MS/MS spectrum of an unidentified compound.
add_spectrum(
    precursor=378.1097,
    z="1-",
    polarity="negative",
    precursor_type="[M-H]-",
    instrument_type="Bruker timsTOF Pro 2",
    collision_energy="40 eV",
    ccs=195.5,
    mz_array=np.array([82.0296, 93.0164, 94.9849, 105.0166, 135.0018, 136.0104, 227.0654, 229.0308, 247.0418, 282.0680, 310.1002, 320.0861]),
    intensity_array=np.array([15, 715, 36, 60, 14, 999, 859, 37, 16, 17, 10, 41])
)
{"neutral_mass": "379.1166", "precursor_ion": "C18H18F2N3O2S-", "fragments": "320.0861 C18H14N3OS-, 136.0104 C6H4N2S-, 105.0166 C4H3F2O-, 93.0164 C3H3F2O-", "formula": "C18H19F2N3O2S", "rdbe": "10", "groups": "amide; alcohol; benzene ring; thiophene; pyrazole", "name": "1-benzyl-N-(4,4-difluoro-3-hydroxybutyl)-3-methyl-1H-thieno[2,3-c]pyrazole-5-carboxamide", "smiles": "Cc1nn(Cc2ccccc2)c2sc(C(=O)NCCC(O)C(F)F)cc12"}
